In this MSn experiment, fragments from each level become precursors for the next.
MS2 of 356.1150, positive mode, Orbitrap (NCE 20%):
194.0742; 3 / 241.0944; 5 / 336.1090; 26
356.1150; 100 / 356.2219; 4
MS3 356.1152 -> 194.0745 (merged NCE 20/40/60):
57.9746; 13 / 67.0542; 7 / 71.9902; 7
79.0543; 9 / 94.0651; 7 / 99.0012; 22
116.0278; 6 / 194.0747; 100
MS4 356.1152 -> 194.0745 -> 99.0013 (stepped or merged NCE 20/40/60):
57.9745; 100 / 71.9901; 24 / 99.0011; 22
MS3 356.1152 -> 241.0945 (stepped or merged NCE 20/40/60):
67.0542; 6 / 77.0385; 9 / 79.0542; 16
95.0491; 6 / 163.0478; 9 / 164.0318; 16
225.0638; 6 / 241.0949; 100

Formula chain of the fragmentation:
C15H17F3N5S+ -(C6H5F3N2)-> C9H12N3S+ -(C6H9N)-> C3H3N2S+
C15H17F3N5S+ -(C3H5N3S)-> C12H12F3N2+
Fragmented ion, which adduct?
[M+H]+
Which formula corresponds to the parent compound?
C15H16F3N5S
Give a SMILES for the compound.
Cc1nnc(N2CCC3CN(c4ccc(C(F)(F)F)cn4)CC32)s1
